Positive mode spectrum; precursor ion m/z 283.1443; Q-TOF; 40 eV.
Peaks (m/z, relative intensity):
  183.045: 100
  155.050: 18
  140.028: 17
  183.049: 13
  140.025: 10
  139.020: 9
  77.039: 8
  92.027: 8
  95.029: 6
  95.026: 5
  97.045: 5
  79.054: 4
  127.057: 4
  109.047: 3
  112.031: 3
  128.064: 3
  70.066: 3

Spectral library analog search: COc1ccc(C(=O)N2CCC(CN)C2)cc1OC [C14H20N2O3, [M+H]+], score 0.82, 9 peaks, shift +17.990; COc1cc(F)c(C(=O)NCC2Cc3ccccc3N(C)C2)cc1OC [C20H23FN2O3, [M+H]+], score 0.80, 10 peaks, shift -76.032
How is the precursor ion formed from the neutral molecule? [M+H]+
Proposed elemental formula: C14H19FN2O3
Give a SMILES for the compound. COc1cc(F)c(C(=O)N2CCC(N)CC2)cc1OC
